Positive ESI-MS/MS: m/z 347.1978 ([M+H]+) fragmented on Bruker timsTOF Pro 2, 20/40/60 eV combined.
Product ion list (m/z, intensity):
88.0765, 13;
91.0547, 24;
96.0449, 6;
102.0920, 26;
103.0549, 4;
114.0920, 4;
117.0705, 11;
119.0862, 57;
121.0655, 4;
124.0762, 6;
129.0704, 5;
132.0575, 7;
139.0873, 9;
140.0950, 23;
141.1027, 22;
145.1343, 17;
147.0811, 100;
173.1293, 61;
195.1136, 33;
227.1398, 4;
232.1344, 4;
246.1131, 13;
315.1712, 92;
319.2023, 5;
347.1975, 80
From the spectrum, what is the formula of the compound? C19H26N2O4. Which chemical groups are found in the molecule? amide, lactam, methoxy, benzene ring. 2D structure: COCCN1CCCN(C(=O)C2CCc3cc(C)ccc3O2)CC1=O.
